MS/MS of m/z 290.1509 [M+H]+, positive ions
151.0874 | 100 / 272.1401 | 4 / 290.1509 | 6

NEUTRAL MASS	289.1426
FORMULA	C15H19N3O3
FRAGMENTS	272.1401 C15H18N3O2+, 151.0874 C8H11N2O+
SMILES	COc1ccc(O)c(NC(=O)c2cc(C(C)C)n(C)n2)c1
INSTRUMENT	Bruker timsTOF Pro 2
COLLISION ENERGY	20 eV
CCS	171.2
